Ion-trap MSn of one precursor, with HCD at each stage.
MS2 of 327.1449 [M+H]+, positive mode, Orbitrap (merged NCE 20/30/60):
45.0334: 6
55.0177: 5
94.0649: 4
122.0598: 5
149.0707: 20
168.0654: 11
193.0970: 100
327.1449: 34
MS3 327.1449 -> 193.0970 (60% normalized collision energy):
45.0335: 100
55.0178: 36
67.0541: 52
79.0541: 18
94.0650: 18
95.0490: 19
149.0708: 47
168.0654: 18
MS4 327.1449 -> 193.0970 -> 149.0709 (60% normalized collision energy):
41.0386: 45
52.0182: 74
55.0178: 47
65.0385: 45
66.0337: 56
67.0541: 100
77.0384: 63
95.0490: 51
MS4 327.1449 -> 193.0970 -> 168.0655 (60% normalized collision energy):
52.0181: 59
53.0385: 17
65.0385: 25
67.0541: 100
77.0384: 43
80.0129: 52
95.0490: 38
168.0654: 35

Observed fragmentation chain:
C17H19N4O3+ -(C7H6N2O)-> C10H13N2O2+ -(C2H4O)-> C8H9N2O+
Formula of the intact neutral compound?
C17H18N4O3
SMILES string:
O=C(NCCn1cc(-c2ccoc2)cn1)c1noc2c1CCCC2
